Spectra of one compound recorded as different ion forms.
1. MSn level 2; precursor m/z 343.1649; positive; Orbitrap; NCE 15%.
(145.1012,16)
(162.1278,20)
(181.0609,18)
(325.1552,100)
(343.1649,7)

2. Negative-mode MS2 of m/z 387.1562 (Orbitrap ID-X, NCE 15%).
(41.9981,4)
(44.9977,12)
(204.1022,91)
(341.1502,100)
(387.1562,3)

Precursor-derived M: 342.1576 from 343.1649 as [M+H]+, 342.1580 from 387.1562 as [M+HCOO]-.
1. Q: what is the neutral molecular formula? C19H22N2O4
2. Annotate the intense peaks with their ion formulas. from the [M+H]+ precursor, 325.1552 C19H21N2O3+; 181.0609 C8H9N2O3+; 162.1278 C11H16N+; 145.1012 C11H13+
3. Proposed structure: c1cccc(CCC(C)(O)CNC(=O)Nc2ccc3c(c2)OCO3)c1
